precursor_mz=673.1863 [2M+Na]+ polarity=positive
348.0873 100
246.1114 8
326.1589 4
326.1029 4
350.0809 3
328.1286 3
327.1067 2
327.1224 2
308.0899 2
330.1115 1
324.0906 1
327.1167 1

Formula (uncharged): C15H19NO5S
Which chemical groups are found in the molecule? carboxylic acid, amide, sulfone, benzene ring
Identify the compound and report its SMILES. C(=O)(CCCS(C)(=O)=O)N1CCc2c(cccc2C(=O)O)C1
Instrument: Bruker timsTOF Pro 2
Which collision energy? 20/40/60 eV combined
CCS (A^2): 237.5
